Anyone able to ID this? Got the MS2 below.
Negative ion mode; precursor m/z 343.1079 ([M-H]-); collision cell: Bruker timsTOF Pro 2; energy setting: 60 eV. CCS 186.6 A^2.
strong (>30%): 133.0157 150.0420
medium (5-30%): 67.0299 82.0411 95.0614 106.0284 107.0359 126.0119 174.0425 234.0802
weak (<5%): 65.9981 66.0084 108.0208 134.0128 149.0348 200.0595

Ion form [M-H]-; neutral M computed as 343.1079 + 1.0073 = 344.1152.
Elemental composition C16H17ClN6O (-0.2 ppm, RDBE 11), picked from 81 formulas within 10 ppm.
Product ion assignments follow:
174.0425 C7H4N5O-, loss of C9H12ClN
150.0420 C5H4N5O-, loss of C11H12ClN
133.0157 C5HN4O-, loss of C11H15ClN2
107.0359 C4H3N4-, loss of C12H13ClN2O
95.0614 C5H7N2-, loss of C11H9ClN4O
Parts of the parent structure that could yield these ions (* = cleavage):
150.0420 *Nc1nc(=O)c2cn[nH]c2[nH]1
133.0157 *c1nc(=O)c2cn[nH]c2[nH]1
95.0614 *NC1CCN(*)CC1
Hence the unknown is O=c1nc(NC2CCN(c3ccc(Cl)cc3)CC2)[nH]c2[nH]ncc12, corresponding to C16H17ClN6O.
